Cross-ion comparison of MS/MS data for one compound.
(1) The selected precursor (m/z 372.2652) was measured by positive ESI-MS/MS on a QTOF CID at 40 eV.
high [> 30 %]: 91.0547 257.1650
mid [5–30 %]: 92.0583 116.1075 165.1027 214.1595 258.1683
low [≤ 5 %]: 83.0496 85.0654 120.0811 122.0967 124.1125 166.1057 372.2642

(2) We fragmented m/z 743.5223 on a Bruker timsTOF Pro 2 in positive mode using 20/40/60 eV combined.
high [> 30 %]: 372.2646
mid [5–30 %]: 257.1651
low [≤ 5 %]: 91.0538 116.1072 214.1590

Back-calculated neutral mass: 371.2579 from 372.2652 as [M+H]+; 371.2575 from 743.5223 as [2M+H]+.
Formula: C22H33N3O2
Fragments: from the [M+H]+ precursor, 257.1650 C16H21N2O+; 214.1595 C15H20N+; 165.1027 C9H13N2O+; 116.1075 C6H14NO+; 91.0547 C7H7+
Smiles: C1C2CCC(NC(=O)N(C)C3CCOCC3)CC2CN1Cc1ccccc1
